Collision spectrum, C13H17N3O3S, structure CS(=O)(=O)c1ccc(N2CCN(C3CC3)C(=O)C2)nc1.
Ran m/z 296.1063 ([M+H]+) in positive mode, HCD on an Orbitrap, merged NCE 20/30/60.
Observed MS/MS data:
41.0384 ... 24 | 42.0337 ... 32 | 56.0493 ... 47 | 67.0413 ... 24 | 70.0650 ... 31 | 84.0806 ... 128 | 95.0601 ... 42 | 96.0679 ... 20 | 96.0807 ... 72 | 119.0602 ... 22 | 120.0680 ... 437 | 134.0837 ... 51 | 146.0837 ... 24 | 197.0380 ... 23 | 199.0536 ... 999 | 225.0694 ... 56 | 239.0727 ... 27 | 268.1118 ... 487 | 296.1070 ... 128
